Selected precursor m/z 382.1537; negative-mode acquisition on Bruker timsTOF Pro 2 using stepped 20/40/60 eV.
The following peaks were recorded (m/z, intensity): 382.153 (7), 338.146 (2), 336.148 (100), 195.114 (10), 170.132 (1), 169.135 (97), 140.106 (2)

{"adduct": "[M+HCOO]-", "formula": "C17H24ClN3O2", "smiles": "O=C(CC1CCCC1)NCCNC(=O)NCc1ccccc1Cl", "name": "N-[2-({[(2-chlorophenyl)methyl]carbamoyl}amino)ethyl]-2-cyclopentylacetamide"}
